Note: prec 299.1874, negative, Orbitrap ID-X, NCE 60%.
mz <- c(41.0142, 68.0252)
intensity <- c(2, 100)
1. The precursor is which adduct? [M-H]-
2. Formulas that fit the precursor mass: C17H24N4O (-1.1 ppm), C9H26ClFN8 (-2.1 ppm), C16H28O5 (+3.3 ppm), C10H21FN10 (+4.0 ppm), C14H25FN4O2 (-4.9 ppm); 7 CHNOPSFCl formulas within 5 ppm
3. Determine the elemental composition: C17H24N4O
4. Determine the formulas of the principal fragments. 68.0252 C2H2N3-
5. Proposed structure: CCCc1ccc(C(=O)NC(Cn2ccnn2)C(C)C)cc1
